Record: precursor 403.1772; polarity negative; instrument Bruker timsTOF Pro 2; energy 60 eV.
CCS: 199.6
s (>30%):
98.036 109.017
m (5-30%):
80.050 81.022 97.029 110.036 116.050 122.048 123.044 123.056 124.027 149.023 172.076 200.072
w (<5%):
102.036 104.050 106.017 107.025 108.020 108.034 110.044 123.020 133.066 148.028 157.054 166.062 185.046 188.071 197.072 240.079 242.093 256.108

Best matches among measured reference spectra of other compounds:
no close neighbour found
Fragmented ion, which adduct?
[M-H]-
Identify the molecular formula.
C23H24N4O3
What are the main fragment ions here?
124.027 C5H4N2O2-; 122.048 C6H6N2O-; 98.036 C3H4N3O-
Which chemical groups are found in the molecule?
amide; lactam; benzene ring
Inferred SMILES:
O=C(Cc1noc(C2CC(=O)N(Cc3ccccc3)C2)n1)NCCc1ccccc1
